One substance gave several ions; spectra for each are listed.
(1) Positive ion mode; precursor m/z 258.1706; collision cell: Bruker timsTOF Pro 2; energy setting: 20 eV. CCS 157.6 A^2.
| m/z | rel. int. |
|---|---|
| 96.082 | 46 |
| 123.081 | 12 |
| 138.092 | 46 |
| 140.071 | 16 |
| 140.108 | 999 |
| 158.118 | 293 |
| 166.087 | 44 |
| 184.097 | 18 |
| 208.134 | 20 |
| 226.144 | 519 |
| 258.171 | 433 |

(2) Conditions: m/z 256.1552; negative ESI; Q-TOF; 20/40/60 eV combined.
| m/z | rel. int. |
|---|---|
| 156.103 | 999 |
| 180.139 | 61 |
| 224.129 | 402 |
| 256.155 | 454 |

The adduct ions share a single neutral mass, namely 257.1633 from 258.1706 as [M+H]+; 257.1625 from 256.1552 as [M-H]-.
Formula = C13H23NO4
Fragments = from the [M-H]- precursor, 224.129 C12H18NO3-; 180.139 C11H18NO-; 156.103 C8H14NO2-
Smiles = COC(C)CC(=O)N1CCCC(CCC(=O)O)C1
